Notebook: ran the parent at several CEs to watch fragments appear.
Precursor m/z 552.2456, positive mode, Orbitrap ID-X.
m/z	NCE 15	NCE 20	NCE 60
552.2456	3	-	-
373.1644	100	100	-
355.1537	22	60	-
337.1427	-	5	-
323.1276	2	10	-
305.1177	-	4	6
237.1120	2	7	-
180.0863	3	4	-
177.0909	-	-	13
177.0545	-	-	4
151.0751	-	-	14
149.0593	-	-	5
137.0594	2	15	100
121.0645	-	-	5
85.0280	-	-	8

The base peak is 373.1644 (C21H25O6+) when the collision energy is low and 137.0594 (C8H9O2+) when it is high.
Adduct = [M+NH4]+
Fragments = 373.1644 C21H25O6+, 355.1537 C21H23O5+, 177.0909 C11H13O2+, 151.0751 C9H11O2+, 137.0594 C8H9O2+
Formula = C27H34O11
Class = Lignans, neolignans and related compounds > Lignan glycosides
Np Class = Shikimates and Phenylpropanoids; Lignans; Dibenzylbutyrolactone lignans
Smiles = COc1ccc(CC2C(=O)OCC2Cc2ccc(OC3OC(CO)C(O)C(O)C3O)c(OC)c2)cc1OC
Name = Styraxlignolide f
Main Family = Styracaceae
